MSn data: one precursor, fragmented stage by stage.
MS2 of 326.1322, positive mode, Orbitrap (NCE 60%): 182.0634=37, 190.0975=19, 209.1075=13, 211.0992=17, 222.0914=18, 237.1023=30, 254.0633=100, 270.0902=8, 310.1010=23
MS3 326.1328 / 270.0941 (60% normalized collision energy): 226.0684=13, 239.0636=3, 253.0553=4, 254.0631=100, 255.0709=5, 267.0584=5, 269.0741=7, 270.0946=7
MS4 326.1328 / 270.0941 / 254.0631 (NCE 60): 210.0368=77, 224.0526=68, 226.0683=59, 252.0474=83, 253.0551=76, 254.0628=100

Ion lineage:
C18H20N3OS+, minus C2H4N2 gives C16H16NOS+, minus CH4 gives C15H12NOS+
Adduct	[M+H]+
Formula	C18H19N3OS
Smiles	c1(C)c(-c2sc(NC)nc2-c2ccccc2)ncc(C)c1OC
